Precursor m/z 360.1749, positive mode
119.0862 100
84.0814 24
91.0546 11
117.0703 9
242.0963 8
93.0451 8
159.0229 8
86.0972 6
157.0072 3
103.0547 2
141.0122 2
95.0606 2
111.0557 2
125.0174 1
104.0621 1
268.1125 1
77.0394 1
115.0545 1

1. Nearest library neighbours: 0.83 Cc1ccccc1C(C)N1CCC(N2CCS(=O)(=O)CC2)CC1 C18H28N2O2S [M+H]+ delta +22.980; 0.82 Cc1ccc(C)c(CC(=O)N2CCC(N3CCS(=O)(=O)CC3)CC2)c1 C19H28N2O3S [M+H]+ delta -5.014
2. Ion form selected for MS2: [M+H]+
3. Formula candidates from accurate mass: C19H25N3O2S (+2.4 ppm), C11H30ClN7S2 (-4.6 ppm), C19H22FN3O3 (+8.6 ppm), C12H30N3O5PS (+9.0 ppm); 64 CHNOPSFCl formulas within 10 ppm
4. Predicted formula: C19H25N3O2S
5. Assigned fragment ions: 119.0862 C9H11+; 91.0546 C7H7+; 84.0814 C5H10N+
6. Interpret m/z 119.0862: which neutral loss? C10H15N3O2S
7. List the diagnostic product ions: 91.0546 = benzyl/tropylium, 84.0814 = tetrahydropyridinium (piperidine type)
8. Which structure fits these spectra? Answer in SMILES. CC(Nc1ncccc1S(=O)(=O)N1CCCCC1)c1ccccc1C
9. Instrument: Bruker timsTOF Pro 2
10. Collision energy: 40 eV
11. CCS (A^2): 183.6
